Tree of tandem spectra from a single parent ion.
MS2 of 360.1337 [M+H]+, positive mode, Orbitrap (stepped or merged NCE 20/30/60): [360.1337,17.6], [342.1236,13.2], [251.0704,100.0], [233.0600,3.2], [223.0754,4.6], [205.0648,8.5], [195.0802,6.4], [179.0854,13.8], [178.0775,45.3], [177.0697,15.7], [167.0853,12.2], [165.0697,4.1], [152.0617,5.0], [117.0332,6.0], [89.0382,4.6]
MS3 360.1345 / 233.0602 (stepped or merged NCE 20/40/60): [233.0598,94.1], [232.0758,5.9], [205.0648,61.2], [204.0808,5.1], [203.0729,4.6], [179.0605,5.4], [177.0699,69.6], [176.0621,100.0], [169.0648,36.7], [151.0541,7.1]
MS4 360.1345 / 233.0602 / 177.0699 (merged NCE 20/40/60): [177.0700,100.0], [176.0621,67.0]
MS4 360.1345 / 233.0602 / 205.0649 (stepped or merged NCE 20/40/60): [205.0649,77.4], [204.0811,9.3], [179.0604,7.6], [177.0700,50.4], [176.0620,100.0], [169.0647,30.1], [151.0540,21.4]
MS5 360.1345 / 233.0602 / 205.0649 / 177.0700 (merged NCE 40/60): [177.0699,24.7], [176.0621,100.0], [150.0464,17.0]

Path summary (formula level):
C21H18N3O3+, minus C5H9N3O gives C16H9O2+, minus C2O2 gives C14H9+
C21H18N3O3+, minus C5H9N3O gives C16H9O2+, minus CO gives C15H9O+, minus CO gives C14H9+
{"formula": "C21H17N3O3", "smiles": "O=C1OC(c2ccccc2)Cc2cc(C(=O)NCc3ncccn3)ccc21"}
